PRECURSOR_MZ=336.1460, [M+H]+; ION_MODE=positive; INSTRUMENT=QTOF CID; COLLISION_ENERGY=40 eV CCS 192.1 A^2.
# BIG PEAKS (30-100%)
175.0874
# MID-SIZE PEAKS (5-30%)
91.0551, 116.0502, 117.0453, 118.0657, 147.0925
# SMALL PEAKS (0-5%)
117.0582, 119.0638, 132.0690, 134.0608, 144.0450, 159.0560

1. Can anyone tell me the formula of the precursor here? C18H18N5O2+
2. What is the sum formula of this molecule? C18H17N5O2
3. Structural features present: amide, lactam, nitrile, pyridine
4. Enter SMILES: Cc1nc(C(=O)NC2CC(=O)N(C)C2c2cccnc2)ccc1C#N
